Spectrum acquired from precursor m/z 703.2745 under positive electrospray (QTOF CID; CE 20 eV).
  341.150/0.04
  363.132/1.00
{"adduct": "[2M+Na]+", "neutral_mass": "340.1423", "formula": "C19H20N2O4", "fragments": "363.132 C19H20N2NaO4+"}
